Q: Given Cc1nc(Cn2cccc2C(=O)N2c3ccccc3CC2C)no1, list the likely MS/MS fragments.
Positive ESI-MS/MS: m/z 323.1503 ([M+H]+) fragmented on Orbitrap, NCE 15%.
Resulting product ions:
- >30%: 190.061
- 5-30%: 134.096	323.150	160.076
- <5%: 162.066
